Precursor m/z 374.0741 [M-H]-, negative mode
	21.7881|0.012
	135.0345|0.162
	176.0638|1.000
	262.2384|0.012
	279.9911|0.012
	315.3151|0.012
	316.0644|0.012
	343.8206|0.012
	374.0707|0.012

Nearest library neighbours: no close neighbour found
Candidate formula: C16H14FN5O3S
Can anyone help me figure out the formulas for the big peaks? 176.0638 C9H7FN3-
If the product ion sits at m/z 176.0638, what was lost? C7H6N2O3S
Which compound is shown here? ethyl 2-[1-(4-fluorophenyl)-5-methyl-1H-1,2,4-triazole-3-amido]-1,3-thiazole-4-carboxylate
Structural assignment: CCOC(=O)c1csc(NC(=O)c2nc(C)n(-c3ccc(F)cc3)n2)n1
Which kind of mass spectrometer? Bruker timsTOF Pro 2
Energy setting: 40 eV
CCS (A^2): 275.5
